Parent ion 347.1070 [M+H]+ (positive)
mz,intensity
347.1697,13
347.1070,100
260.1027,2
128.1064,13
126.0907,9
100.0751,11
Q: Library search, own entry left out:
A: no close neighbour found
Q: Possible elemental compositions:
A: C18H14N6S (-1.0 ppm), C15H23O5PS (-1.9 ppm), C13H18N2O9 (-4.4 ppm); 46 CHNOPSFCl formulas within 5 ppm
Q: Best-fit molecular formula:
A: C18H14N6S
Q: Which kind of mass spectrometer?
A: Orbitrap ID-X
Q: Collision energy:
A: 20% (normalized)
